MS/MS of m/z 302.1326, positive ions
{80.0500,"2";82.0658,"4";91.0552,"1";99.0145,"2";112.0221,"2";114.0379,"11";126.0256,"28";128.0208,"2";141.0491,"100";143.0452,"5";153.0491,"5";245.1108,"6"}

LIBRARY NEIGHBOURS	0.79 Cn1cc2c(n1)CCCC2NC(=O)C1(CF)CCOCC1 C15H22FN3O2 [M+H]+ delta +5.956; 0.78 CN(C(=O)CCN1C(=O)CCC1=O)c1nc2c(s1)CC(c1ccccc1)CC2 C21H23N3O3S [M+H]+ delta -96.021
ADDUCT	[M+H]+
FORMULA	C16H19N3OS
FRAGMENTS	245.1108 C14H17N2S+; 153.0491 C7H9N2S+; 141.0491 C6H9N2S+; 126.0256 C5H6N2S+
NAME	2-amino-N-methyl-N-(6-phenyl-4,5,6,7-tetrahydro-1,3-benzothiazol-2-yl)acetamide
SMILES	CN(C(=O)CN)c1nc2c(s1)CC(c1ccccc1)CC2
INSTRUMENT	Bruker timsTOF Pro 2
COLLISION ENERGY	60 eV
CCS	171.6
